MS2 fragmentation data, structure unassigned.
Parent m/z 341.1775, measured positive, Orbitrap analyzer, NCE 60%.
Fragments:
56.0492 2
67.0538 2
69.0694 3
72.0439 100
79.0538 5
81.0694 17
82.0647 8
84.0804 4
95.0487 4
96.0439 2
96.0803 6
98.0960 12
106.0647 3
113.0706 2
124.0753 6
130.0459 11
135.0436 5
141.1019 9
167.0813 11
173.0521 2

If [M+H]+ is correct, the neutral compound is 341.1775 - 1.0073 = 340.1702 Da.
Accurate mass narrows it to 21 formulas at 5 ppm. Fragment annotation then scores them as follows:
C9H19F3N10O +2.0 ppm, 93%
C16H22F2N4O2 -2.5 ppm, 100%
C17H26FN2O2P -4.0 ppm, 95%
In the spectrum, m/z 130.0459 is attributed to C6H6F2N+ from C16H22F2N4O2, which C17H26FN2O2P cannot reproduce.
Chosen: C16H22F2N4O2. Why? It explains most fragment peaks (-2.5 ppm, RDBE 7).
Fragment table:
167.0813 C8H11N2O2+, loss of C8H12F2N2
130.0459 C6H6F2N+, loss of C10H17N3O2
98.0960 C6H12N+, loss of C10H11F2N3O2
81.0694 C6H9+, loss of C10H14F2N4O2
72.0439 C3H6NO+, loss of C13H17F2N3O
Fragment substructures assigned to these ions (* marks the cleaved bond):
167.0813 *C(=O)NCC1CCN(C(*)=O)CC1
130.0459 *Nc1c(F)cccc1F
98.0960 *CC1CCN(*)CC1
72.0439 *C(=O)N(C)C
Annotation: CN(C)C(=O)N1CCC(CNC(=O)Nc2c(F)cccc2F)CC1, C16H22F2N4O2
